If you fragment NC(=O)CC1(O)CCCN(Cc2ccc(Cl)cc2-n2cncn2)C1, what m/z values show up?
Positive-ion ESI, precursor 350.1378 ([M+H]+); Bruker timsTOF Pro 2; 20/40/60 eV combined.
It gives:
96.082 19
103.043 5
130.054 4
157.064 63
165.022 5
192.033 64
287.107 12
291.101 3
315.102 3
332.128 24
350.138 100
Ion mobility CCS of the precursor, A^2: 178.6
